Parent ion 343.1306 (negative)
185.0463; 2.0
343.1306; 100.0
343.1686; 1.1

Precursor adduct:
[M-H]-
Possible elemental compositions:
C18H26ClFOS (+0.5 ppm), C11H17F5N6O (-1.5 ppm), C19H16N6O (-2.0 ppm), C16H25O6P (-2.9 ppm), C17H25ClO5 (-3.4 ppm); 33 CHNOPSFCl formulas within 5 ppm
Write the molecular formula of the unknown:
C19H16N6O
What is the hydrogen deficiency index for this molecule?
15
Proposed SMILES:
O=C(Nc1cc(-c2ccncc2)[nH]n1)c1ccc(Cn2cccn2)cc1
Instrument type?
Orbitrap ID-X
Collision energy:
20% (normalized)
